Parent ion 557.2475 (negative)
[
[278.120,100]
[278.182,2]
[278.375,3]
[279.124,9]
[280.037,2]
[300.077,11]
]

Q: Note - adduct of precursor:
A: [2M-H]-
Q: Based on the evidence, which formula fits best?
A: C15H18FNO3
Q: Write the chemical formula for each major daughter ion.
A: 278.120 C15H17FNO3-
Q: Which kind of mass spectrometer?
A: Bruker timsTOF Pro 2
Q: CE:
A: 20 eV
Q: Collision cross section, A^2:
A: 239.6
